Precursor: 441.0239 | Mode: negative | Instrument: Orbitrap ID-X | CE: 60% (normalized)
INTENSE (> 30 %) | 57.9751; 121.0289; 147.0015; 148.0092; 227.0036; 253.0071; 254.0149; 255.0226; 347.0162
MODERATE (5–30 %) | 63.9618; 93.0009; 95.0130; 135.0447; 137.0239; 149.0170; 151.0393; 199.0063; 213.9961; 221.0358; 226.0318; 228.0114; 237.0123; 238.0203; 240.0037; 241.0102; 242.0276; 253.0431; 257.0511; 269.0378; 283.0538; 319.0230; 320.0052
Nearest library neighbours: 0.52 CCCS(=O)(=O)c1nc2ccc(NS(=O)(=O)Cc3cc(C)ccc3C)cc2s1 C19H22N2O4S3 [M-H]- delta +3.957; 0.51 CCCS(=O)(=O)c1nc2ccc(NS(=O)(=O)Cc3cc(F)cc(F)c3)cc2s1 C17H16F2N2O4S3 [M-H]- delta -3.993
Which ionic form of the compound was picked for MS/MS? [M-H]-
Assigned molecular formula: C17H18N2O6S3
Calculated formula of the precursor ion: C17H17N2O6S3-
What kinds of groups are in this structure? sulfone, methoxy, aniline nitrogen, sulfonamide, benzene ring, thiazole
Compound: N-[2-(ETHANESULFONYL)-1,3-BENZOTHIAZOL-6-YL]-2,5-DIMETHOXYBENZENE-1-SULFONAMIDE
What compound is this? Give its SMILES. c1c(NS(=O)(=O)c2cc(OC)ccc2OC)ccc2nc(S(=O)(=O)CC)sc12
